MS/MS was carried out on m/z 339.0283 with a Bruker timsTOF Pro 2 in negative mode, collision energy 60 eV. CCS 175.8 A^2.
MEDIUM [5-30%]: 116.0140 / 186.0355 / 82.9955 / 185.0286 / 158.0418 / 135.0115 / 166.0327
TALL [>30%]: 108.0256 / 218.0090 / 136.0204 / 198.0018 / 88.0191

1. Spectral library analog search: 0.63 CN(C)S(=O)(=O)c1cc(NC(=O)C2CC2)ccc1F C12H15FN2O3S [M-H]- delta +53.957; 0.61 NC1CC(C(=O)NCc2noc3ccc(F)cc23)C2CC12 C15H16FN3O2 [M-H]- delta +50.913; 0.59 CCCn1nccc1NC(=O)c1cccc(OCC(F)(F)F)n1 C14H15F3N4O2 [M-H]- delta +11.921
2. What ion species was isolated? [M-H]-
3. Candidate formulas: C13H13Cl2F3N2O (-0.4 ppm), C14H13FN2O3S2 (+1.2 ppm), C14H11ClF2N4S (-1.5 ppm), C9H6ClFN10O2 (+2.4 ppm); 134 CHNOPSFCl formulas within 10 ppm
4. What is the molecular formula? C14H13FN2O3S2
5. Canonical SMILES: O=C(Nc1ccc(F)c(S(=O)(=O)NC2CC2)c1)c1ccsc1
